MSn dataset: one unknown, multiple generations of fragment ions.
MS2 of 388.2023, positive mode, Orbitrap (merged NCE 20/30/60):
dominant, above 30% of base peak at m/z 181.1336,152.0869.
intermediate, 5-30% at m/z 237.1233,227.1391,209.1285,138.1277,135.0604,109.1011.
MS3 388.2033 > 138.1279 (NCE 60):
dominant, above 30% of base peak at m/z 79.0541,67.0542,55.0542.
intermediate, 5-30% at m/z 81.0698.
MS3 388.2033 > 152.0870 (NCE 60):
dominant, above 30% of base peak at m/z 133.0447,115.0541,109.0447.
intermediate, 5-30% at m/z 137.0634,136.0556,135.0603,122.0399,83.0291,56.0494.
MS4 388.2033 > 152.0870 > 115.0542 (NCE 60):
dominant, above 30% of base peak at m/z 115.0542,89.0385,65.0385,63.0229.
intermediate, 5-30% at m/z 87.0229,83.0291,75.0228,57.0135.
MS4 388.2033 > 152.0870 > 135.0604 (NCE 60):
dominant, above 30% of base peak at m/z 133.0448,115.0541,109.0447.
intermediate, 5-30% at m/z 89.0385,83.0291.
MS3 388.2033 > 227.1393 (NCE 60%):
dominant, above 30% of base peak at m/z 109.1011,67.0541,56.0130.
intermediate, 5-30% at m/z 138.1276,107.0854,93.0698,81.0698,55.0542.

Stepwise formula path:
C21H27FN3O3+ -(C12H11FN2O3)-> C9H16N+
C21H27FN3O3+ -(C12H16N2O3)-> C9H11FN+ -(FH4N)-> C9H7+
C21H27FN3O3+ -(C12H16N2O3)-> C9H11FN+ -(H3N)-> C9H8F+
Precursor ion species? [M+H-H2O]+. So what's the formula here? C21H28FN3O4. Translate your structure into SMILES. CC1CC(C)CC2(C1)NC(=O)N(CC(=O)NC(C)C(O)c1ccc(F)cc1)C2=O.
